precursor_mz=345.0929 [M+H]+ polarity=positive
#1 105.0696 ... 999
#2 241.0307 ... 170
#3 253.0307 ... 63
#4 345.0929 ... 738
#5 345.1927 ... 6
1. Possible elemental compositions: C15H19ClFN2O2P (-0.1 ppm), C17H17ClN4S (-1.8 ppm), C11H16ClF3N4O3 (-2.0 ppm), C20H15F3S (+2.8 ppm); 48 CHNOPSFCl formulas within 5 ppm
2. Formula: C17H17ClN4S
3. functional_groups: thioether, benzene ring, aryl chloride
4. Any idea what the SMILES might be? Cc1ccccc1CSc1nnc(Cc2ccc(Cl)cc2)n1N
5. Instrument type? Orbitrap ID-X
6. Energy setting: NCE 20
